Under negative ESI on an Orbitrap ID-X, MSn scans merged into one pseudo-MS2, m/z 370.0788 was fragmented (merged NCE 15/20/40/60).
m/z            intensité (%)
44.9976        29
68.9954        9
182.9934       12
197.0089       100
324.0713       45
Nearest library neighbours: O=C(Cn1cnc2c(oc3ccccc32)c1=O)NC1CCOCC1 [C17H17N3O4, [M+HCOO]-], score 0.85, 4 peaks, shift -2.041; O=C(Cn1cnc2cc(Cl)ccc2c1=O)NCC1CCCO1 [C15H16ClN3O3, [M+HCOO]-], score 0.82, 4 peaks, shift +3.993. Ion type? [M+HCOO]-. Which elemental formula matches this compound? C12H15ClF3N3O2. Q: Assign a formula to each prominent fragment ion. 182.9934 C5H3ClF3N2-; 68.9954 CF3-. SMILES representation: FC(F)(F)c1nn(CC(=O)NCC2CCCO2)c(C)c1Cl.
